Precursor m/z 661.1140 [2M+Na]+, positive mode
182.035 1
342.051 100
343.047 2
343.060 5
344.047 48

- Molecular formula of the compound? C16H14ClNO4
- SMILES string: O1COc2cc(OCCNC(=O)c3ccccc3Cl)ccc21
- Which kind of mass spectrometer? Bruker timsTOF Pro 2
- Collision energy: 40 eV
